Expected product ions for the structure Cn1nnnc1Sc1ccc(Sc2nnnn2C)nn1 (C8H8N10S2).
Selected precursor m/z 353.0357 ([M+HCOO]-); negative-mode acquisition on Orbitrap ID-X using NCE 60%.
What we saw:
115.0074 7
44.9976 100
42.0092 13
